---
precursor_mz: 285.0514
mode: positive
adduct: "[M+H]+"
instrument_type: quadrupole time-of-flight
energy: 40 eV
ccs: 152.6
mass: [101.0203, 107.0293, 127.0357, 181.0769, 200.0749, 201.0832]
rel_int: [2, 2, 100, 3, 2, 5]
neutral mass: 284.0431
precursor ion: C12H11F2N2O2S+
fragments: 127.0357 C7H5F2+
formula: C12H10F2N2O2S
rdbe: 8
groups: sulfonamide, benzene ring, pyridine, aryl fluoride
smiles: O=S(=O)(Cc1ccc(F)cc1F)Nc1ccccn1
